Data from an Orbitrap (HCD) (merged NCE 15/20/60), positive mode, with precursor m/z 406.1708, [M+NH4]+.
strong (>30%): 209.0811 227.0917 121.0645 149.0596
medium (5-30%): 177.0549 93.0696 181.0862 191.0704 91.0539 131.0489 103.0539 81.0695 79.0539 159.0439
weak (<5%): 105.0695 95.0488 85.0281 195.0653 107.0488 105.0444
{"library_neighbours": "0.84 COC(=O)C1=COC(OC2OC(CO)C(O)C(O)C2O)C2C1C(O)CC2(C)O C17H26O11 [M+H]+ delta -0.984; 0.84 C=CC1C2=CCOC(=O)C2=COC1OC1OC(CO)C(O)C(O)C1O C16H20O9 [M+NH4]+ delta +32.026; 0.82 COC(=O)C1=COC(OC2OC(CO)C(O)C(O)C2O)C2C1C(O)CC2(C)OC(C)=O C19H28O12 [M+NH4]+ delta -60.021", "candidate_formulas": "C17H24O10 (+0.1 ppm), C20H25N2O2PS (-1.2 ppm), C27H17FN2 (-1.6 ppm), C21H25ClN2OS (-1.6 ppm), C22H26ClO2P (+2.8 ppm); 62 CHNOPSFCl formulas within 5 ppm", "formula": "C17H24O10", "np_class": "Terpenoids; Monoterpenoids; Iridoids monoterpenoids", "groups": "ester, alcohol, methoxy, glycoside", "smiles": "C12C(CO)=CCC1C(C(=O)OC)=COC2OC1OC(CO)C(O)C(O)C1O", "name": "Geniposide"}
